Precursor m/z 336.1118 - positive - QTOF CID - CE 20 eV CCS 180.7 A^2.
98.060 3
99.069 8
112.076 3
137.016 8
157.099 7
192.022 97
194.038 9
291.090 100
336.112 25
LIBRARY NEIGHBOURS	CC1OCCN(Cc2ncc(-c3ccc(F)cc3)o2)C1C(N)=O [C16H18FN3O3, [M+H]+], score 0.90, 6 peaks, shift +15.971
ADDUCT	[M+H]+
NEUTRAL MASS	335.1037
CANDIDATE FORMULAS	C12H19F2N5S2 (-1.4 ppm), C16H18ClN3O3 (+2.5 ppm), C15H23Cl2NO3 (-2.9 ppm), C14H14F5N3O (-3.5 ppm), C9H20F3N5OS2 (-4.8 ppm); 74 CHNOPSFCl formulas within 10 ppm
FORMULA	C16H18ClN3O3
PRECURSOR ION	C16H19ClN3O3+
GROUPS	amide, tertiary amine, benzene ring, morpholine, aryl chloride
SMILES	CC1OCCN(Cc2ncc(-c3cccc(Cl)c3)o2)C1C(N)=O
NAME	(2R,3S)-4-{[5-(3-chlorophenyl)-1,3-oxazol-2-yl]methyl}-2-methylmorpholine-3-carboxamide
